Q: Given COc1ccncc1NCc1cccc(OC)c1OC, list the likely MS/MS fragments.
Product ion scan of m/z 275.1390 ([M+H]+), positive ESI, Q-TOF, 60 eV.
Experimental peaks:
77.0386:14 79.0413:50 91.0543:37 93.0447:11 95.0367:31 95.0605:33 107.0367:11 110.0476:21 121.0400:16 123.0557:31 125.0713:11 135.0444:100
CCS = 164.8
